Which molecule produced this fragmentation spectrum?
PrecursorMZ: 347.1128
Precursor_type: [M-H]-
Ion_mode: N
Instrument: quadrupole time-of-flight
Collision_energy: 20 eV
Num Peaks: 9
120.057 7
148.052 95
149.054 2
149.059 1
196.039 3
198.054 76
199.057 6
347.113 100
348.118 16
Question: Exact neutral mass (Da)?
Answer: 348.1198
Question: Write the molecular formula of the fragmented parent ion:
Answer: C17H14F3N4O-
Question: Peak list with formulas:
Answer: 198.054 C10H7F3N-; 148.052 C7H6N3O-; 120.057 C6H6N3-
Question: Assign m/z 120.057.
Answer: C6H6N3-
Question: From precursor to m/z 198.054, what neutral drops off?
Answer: C7H7N3O
Question: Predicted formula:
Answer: C17H15F3N4O
Question: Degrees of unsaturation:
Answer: 11
Question: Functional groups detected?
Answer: amide; benzene ring; indole; pyrimidine; trifluoromethyl
Question: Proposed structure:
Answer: Cc1nccc(CNC(=O)c2cc3cc(C(F)(F)F)ccc3n2C)n1
